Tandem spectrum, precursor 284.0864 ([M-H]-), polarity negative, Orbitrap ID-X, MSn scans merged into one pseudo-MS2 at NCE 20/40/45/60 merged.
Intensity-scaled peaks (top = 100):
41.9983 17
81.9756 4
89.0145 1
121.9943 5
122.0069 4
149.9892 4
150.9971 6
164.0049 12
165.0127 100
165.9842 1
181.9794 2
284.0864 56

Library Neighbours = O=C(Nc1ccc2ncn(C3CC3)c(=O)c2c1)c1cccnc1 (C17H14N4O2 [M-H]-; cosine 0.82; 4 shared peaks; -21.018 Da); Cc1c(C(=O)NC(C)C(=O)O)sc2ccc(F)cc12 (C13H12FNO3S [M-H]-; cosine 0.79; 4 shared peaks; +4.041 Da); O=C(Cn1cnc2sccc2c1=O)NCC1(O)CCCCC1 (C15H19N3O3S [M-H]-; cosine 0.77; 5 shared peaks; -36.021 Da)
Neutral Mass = 285.0936
Candidate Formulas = C15H15N3OS (+0.3 ppm), C11H18ClF2NO3 (-2.3 ppm), C10H10F3N7 (-4.6 ppm), C9H18Cl2FN5 (+4.7 ppm); 13 CHNOPSFCl formulas within 5 ppm
Formula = C15H15N3OS
Precursor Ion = C15H14N3OS-
Groups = secondary amine; benzene ring; thiophene; pyrimidine
Smiles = CC(NCc1nc(=O)c2sccc2[nH]1)c1ccccc1
